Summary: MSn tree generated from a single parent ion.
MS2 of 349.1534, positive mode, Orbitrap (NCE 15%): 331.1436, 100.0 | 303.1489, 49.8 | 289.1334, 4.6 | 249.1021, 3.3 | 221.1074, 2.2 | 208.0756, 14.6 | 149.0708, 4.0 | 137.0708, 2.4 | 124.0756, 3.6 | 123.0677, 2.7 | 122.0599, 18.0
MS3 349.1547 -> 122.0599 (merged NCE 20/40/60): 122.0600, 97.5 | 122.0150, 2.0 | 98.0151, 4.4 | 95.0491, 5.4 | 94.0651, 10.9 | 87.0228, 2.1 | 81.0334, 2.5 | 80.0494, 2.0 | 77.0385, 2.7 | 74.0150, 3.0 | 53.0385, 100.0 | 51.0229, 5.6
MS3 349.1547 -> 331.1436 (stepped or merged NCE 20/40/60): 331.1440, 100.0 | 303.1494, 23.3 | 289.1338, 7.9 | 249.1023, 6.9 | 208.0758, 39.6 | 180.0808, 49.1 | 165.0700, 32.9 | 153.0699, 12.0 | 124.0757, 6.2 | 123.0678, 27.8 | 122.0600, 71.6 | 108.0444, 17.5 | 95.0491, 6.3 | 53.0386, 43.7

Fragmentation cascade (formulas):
C21H21N2O3+ -(C14H13NO2)-> C7H8NO+
C21H21N2O3+ -(H2O)-> C21H19N2O2+
ADDUCT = [M+H]+
FORMULA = C21H20N2O3
SMILES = CC(=NNC(=O)C(O)(c1ccccc1)c1ccccc1)c1ccc(C)o1
